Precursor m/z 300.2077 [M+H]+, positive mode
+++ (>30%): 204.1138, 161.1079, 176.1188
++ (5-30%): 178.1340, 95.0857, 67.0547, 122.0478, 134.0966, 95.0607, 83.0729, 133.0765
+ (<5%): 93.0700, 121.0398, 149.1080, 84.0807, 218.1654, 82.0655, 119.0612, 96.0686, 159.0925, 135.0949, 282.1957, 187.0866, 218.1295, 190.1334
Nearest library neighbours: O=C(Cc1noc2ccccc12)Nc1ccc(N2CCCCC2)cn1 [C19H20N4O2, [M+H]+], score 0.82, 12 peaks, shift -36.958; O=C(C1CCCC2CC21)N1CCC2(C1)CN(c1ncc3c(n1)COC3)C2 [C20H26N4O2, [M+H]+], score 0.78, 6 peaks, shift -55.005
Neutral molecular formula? C18H25N3O
Fragment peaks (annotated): 204.1138 C11H14N3O+, 178.1340 C10H16N3+, 176.1188 C10H14N3+, 161.1079 C10H13N2+, 95.0857 C7H11+
What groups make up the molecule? amide; pyridine; piperidine
Assigned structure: O=C(Nc1ccc(N2CCCCC2)cn1)C(C1CC1)C1CC1
Which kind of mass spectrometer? Bruker timsTOF Pro 2
Which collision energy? 40 eV
CCS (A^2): 180.1
